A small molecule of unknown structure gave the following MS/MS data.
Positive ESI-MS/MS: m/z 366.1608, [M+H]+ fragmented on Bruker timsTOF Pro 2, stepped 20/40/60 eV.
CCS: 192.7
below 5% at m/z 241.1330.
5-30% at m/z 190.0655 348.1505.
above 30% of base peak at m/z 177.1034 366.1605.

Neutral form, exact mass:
365.1522
Assign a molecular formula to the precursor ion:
C16H24N5O3S+
Top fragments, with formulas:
348.1505 C16H22N5O2S+, 177.1034 C10H13N2O+
Precursor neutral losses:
H2O (water) to 348.1505
Composition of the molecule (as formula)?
C16H23N5O3S
What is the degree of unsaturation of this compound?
8
Inferred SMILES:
CS(=O)(=O)CCn1ccc(NC(=O)c2cc(C3CCCCC3)n[nH]2)n1
